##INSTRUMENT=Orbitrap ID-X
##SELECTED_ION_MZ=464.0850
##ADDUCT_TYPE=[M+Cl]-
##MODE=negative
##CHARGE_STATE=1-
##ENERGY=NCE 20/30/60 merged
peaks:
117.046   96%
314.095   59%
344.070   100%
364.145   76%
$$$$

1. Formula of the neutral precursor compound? C21H20FN3O4S
2. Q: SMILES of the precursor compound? CCOc1ccc2ccccc2c1C(=O)Nc1cc2c(cc1F)N(C)S(=O)(=O)N2C
